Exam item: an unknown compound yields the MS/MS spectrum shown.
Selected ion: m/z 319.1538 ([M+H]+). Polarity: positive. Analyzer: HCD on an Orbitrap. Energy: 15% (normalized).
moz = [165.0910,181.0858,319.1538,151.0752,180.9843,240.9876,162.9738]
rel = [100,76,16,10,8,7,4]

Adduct [M+H]+ -> M = 319.1538 - 1.0073 = 318.1465 Da
Considering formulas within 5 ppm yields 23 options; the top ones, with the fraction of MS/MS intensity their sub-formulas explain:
C16H24F2O2S +0.1 ppm, 91%
C18H22O5 -0.6 ppm, 91%
C15H23FO6 -4.2 ppm, 91%
Rather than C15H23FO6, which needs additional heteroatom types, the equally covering C18H22O5 is selected (-0.6 ppm, RDBE 8).
Product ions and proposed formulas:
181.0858 C10H13O3+, loss of C8H10O2
165.0910 C10H13O2+, loss of C8H10O3
151.0752 C9H11O2+, loss of C9H12O3
What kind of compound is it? Stilbenes
The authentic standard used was Chrysotoxine, C18H22O5, SMILES COc1ccc(CCc2cc(OC)c(O)c(OC)c2)cc1OC.
